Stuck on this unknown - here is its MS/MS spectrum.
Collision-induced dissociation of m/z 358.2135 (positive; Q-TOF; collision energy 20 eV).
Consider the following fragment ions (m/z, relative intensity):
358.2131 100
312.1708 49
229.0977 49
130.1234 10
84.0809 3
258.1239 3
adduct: [M+H]+
formula: C20H27N3O3
name: 3-(4-ethoxypiperidine-1-carbonyl)-1-[3-(propan-2-yl)phenyl]-1H-pyrazol-4-ol
smiles: CCOC1CCN(C(=O)c2nn(-c3cccc(C(C)C)c3)cc2O)CC1
